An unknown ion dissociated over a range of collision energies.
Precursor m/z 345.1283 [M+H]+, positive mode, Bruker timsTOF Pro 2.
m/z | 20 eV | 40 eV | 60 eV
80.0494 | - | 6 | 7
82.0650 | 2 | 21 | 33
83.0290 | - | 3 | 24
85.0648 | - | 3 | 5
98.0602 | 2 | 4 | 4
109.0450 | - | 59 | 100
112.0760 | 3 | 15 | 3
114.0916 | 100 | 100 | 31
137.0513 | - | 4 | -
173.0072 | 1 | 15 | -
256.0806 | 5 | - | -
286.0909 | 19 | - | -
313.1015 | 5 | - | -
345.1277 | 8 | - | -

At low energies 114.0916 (C6H12NO+) dominates the spectrum; 109.0450 (C7H6F+) does so at high energies.
Q: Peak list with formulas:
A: 286.0909 C13H17FNO3S+, 173.0072 C7H6FO2S+, 114.0916 C6H12NO+, 112.0760 C6H10NO+, 109.0450 C7H6F+, 82.0650 C5H8N+
Q: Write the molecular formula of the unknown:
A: C15H21FN2O4S
Q: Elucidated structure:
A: CNC(=O)C1(COC)CCCN1S(=O)(=O)c1ccc(F)cc1C
